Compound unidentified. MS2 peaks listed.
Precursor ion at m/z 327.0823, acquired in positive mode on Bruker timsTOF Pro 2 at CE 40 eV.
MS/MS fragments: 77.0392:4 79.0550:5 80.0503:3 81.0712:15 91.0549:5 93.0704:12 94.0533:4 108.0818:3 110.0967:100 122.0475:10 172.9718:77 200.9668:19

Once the [M+H]+ adduct is accounted for, M = 327.0823 - 1.0073 = 326.0750 Da.
Elemental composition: C13H19BrN4O, +2.5 ppm, RDBE 6.
MS2 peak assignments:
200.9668 C6H6BrN2O+, loss of C7H14N2
172.9718 C5H6BrN2+, loss of C8H14N2O
122.0475 C6H6N2O+, loss of C7H14BrN2
110.0967 C7H12N+, loss of C6H8BrN3O
93.0704 C7H9+, loss of C6H11BrN4O
91.0549 C7H7+, loss of C6H13BrN4O
81.0712 C6H9+, loss of C7H11BrN4O
79.0550 C6H7+, loss of C7H13BrN4O
77.0392 C6H5+, loss of C7H15BrN4O
On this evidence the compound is 1-{8-amino-6-azaspiro[3.4]octan-6-yl}-2-(4-bromo-1-methyl-1H-pyrazol-5-yl)ethan-1-one (C13H19BrN4O), SMILES C1C(N)C2(CCC2)CN1C(=O)Cc1c(Br)cnn1C.
